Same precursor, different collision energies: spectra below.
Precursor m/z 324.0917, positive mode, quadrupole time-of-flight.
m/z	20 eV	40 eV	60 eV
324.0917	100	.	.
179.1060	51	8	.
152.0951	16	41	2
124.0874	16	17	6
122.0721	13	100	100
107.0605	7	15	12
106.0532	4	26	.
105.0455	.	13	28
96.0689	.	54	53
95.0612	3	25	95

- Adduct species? [M+H]+
- What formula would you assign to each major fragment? 124.0874 C6H10N3+; 107.0605 C6H7N2+; 96.0689 C5H8N2+
- Molecular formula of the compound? C15H15ClFN3O2
- Canonical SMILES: CC(Oc1ccc(F)cc1Cl)C(=O)N1CCc2[nH]ncc2C1
